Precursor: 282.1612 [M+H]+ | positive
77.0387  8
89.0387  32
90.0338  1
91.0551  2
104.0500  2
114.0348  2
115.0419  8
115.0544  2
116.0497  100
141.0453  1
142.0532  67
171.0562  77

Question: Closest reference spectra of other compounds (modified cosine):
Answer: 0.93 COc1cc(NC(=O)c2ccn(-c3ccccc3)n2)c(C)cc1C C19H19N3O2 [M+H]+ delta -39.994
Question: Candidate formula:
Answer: C17H19N3O
Question: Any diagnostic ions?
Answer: 77.0387 = phenyl
Question: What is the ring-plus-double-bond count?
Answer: 10
Question: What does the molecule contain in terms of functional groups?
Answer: amide, benzene ring, pyrrolidine, pyrazole
Question: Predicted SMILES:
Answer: O=C(c1ccn(-c2ccccc2)n1)N1CCCC12CCC2
Question: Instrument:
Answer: Bruker timsTOF Pro 2
Question: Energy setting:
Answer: 60 eV
